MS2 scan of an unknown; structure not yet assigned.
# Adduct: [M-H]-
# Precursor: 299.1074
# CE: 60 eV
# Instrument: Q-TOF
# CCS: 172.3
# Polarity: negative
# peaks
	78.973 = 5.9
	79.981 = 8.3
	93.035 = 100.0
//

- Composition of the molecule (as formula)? C13H20N2O4S
- SMILES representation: NS(=O)(=O)C1CCN(CC(O)COc2ccccc2)C1
